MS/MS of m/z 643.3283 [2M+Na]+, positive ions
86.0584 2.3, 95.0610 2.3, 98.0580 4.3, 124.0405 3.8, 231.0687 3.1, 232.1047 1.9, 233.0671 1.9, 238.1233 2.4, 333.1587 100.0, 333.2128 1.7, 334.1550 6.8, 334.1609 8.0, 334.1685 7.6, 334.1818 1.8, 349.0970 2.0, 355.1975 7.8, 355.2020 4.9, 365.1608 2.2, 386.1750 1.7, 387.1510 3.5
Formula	C16H23FN2O3
Groups	alcohol; urea; benzene ring; aryl fluoride
Smiles	CC(CO)NC(=O)NC(C)c1ccc(OCC2CC2)c(F)c1
Instrument	Bruker timsTOF Pro 2
Collision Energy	60 eV
Ccs	249.7
